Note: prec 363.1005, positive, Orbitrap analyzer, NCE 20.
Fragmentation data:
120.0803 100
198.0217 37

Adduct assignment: [M+H]+
Calc. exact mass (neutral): 362.0936
Molecular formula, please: C17H18N2O5S
Key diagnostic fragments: 120.0803 = phenylalanine immonium
Functional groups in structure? carboxylic acid, amide, sulfonamide, benzene ring
In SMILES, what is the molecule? CC(=O)Nc1ccc(S(=O)(=O)NC(Cc2ccccc2)C(=O)O)cc1
